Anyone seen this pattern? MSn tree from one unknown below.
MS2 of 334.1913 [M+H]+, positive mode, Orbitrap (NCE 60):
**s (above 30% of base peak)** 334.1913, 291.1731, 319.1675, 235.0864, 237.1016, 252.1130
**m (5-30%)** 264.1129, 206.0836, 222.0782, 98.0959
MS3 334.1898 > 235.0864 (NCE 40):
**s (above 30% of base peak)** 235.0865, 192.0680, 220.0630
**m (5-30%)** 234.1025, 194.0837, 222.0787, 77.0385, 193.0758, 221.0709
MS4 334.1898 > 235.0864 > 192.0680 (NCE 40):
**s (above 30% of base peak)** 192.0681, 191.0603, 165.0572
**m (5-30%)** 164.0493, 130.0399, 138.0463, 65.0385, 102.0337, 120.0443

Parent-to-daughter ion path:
C21H24N3O+ -(C6H13N)-> C15H11N2O+ -(C2H3O)-> C13H8N2+
{"formula": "C21H23N3O", "smiles": "COc1ccc(-c2nc(N3CCCC(C)C3)c3ccccc3n2)cc1"}
